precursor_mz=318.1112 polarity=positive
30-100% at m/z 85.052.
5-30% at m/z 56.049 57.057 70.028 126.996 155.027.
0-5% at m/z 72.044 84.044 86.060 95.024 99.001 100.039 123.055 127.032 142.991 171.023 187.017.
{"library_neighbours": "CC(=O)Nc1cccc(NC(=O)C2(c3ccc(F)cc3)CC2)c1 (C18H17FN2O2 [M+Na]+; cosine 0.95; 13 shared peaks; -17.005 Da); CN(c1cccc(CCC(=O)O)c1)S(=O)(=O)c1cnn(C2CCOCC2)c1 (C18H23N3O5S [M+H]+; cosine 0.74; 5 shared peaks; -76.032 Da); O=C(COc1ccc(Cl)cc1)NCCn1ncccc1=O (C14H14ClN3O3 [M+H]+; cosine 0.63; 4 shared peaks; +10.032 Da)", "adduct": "[M+H]+", "neutral_mass": "317.1045", "formula": "C12H19N3O5S", "groups": "ester; sulfonamide; morpholine; pyrazole", "smiles": "CCOC(=O)c1cn(CC)nc1S(=O)(=O)N1CCOCC1", "instrument": "Orbitrap ID-X", "collision_energy": "NCE 60%"}
